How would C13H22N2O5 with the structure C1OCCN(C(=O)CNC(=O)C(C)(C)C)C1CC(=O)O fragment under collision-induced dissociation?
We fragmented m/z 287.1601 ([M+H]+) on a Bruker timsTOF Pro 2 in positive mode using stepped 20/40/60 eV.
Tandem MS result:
mass | RA %
----- | -----
85.0656 | 3
86.0610 | 41
114.0920 | 12
142.0869 | 28
146.0821 | 100
185.1291 | 3
269.1503 | 3
287.1609 | 3
